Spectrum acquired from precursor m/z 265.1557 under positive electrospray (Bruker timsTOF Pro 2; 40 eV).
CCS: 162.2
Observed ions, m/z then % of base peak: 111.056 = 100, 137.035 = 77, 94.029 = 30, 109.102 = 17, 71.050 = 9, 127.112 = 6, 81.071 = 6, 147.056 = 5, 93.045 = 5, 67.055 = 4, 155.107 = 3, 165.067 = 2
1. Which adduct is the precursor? [M+H]+
2. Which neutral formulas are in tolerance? C11H21FN2O4 (-0.4 ppm), C12H25O4P (-2.4 ppm), C14H20N2O3 (+3.9 ppm), C12H17FN6 (-5.5 ppm); 13 CHNOPSFCl formulas within 10 ppm
3. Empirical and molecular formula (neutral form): C14H20N2O3
4. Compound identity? N-(3-hydroxypyridin-2-yl)-2-(propan-2-yl)oxane-3-carboxamide
5. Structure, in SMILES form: CC(C)C1OCCCC1C(=O)Nc1ncccc1O
